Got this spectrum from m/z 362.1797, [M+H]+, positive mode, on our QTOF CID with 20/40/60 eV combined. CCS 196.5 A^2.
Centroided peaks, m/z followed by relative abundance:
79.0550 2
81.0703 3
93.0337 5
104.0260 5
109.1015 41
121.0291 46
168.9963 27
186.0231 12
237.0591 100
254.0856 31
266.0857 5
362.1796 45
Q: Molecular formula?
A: C20H27NO3S
Q: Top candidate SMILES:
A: O=C(NCC1(C2CC2)CCC1)c1ccc(S(=O)(=O)C2CCCC2)cc1
Q: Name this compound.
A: 4-(cyclopentanesulfonyl)-N-[(1-cyclopropylcyclobutyl)methyl]benzamide
